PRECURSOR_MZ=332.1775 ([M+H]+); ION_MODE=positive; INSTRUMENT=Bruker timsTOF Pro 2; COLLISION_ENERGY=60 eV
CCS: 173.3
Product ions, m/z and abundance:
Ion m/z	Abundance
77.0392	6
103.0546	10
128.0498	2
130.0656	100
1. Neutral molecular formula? C18H22FN3O2
2. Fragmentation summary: 130.0656 C9H8N+
3. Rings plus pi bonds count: 9
4. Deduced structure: O=C(C1CC(F)CN1Cc1cccc2[nH]ccc12)N1CCOCC1
